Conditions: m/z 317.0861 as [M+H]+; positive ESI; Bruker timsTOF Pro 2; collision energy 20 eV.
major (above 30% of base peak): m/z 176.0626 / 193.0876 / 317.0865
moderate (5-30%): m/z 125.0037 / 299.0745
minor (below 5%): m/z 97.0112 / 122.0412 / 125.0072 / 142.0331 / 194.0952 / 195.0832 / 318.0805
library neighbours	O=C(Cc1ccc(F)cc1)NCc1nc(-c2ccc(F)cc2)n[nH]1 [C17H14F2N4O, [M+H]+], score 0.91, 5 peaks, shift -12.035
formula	C15H13FN4OS
fragments	299.0745 C15H12FN4S+; 193.0876 C9H10FN4+; 176.0626 C9H7FN3+
neutral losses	H2O (water) to 299.0745
smiles	O=C(Cc1cccs1)NCc1nc(-c2ccc(F)cc2)n[nH]1
